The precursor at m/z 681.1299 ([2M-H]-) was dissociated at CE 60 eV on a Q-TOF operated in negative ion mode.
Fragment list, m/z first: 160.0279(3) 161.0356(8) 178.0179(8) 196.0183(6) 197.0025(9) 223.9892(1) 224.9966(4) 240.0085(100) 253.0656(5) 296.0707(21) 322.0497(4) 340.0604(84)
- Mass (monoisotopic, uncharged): 341.0682
- Predicted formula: C13H15N3O6S
- Elemental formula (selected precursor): C26H29N6O12S2-
- Determine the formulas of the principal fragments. 240.0085 C8H6N3O4S-, 197.0025 C7H5N2O3S-, 196.0183 C7H6N3O2S-, 178.0179 C5H8NO4S-, 161.0356 C8H5N2O2-
- Proposed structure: CC(CNS(=O)(=O)c1ccc2[nH]c(=O)[nH]c(=O)c2c1)CC(=O)O
